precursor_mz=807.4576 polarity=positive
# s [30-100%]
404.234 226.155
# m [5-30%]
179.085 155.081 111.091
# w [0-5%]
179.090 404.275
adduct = [2M+H]+
formula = C22H30FN3O3
fragments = 226.155 C11H20N3O2+; 155.081 C7H11N2O2+; 111.091 C6H11N2+
smiles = O=C(NC1(c2ccc(F)cc2)CCOCC1)C1CCN(C(=O)N2CCCC2)CC1
instrument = Bruker timsTOF Pro 2
collision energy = 40 eV
ccs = 275.3
